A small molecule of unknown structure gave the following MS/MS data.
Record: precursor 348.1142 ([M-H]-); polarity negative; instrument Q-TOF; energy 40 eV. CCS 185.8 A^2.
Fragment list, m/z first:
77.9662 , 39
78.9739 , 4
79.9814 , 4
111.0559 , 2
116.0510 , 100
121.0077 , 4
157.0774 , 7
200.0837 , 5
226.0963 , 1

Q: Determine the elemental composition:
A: C15H19N5O3S
Q: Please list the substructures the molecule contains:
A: amide; sulfonamide; benzene ring; piperazine; pyrazole
Q: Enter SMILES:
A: N1(S(N)(=O)=O)CCN(C(=O)c2cc(C)n(-c3ccccc3)n2)CC1
